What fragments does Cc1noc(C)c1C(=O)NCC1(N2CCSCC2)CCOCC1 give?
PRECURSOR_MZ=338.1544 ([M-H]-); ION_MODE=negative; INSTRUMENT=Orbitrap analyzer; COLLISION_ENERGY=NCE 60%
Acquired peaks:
[
41.9980=173 [CNO-]
46.9956=89 [CH3S-]
55.0184=152 [C3H3O-]
65.9979=84
96.0449=999 [C5H6NO-]
96.0813=94 [C6H10N-]
151.0506=230 [C7H7N2O2-]
278.1496=87 [C14H20N3O3-]
]
